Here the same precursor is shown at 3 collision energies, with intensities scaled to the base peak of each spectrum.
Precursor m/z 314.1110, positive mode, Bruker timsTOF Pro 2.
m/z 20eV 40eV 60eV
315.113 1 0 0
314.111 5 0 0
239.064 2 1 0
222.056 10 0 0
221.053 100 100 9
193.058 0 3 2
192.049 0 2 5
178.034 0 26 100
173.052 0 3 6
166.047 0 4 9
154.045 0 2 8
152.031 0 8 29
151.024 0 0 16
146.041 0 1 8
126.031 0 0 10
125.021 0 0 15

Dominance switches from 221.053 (C11H7F2N2O+) to 178.034 (C9H4F2N2+) across the collision energy range.
{"adduct": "[M+H]+", "formula": "C17H13F2N3O", "smiles": "Fc1cc(F)ccc1-n1nc(C(=O)N(CC#C)CC#C)cc1C"}
